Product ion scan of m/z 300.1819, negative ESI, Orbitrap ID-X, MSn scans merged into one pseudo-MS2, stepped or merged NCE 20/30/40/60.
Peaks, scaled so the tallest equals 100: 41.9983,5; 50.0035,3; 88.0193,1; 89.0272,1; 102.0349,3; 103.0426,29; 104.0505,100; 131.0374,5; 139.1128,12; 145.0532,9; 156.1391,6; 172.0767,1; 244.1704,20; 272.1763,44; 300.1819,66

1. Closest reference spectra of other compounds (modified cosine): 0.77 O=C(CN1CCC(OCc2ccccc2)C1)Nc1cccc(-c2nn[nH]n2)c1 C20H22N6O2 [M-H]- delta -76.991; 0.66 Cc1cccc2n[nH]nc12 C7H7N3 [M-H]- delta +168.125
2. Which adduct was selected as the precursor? [M-H]-
3. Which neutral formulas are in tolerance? C11H23F4N5 (+0.7 ppm), C15H27NO5 (+0.8 ppm), C16H31NS2 (-2.0 ppm), C16H23N5O (-3.6 ppm), C8H25ClFN9 (-4.6 ppm)
4. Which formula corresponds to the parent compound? C16H23N5O
5. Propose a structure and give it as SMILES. CC(CC(=O)Nc1ccccc1-c1nn[nH]n1)CC(C)(C)C
